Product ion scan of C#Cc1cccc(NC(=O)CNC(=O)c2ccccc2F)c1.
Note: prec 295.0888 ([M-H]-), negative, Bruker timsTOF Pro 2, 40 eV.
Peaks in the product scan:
75.025	8
81.994	3 <C3NO2->
95.031	13 <C6H4F->
102.036	10
114.036	4
116.051	100 <C8H6N->
134.042	19 <C8H5FN->
199.052	6 <C11H7N2O2->
CCS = 173.3
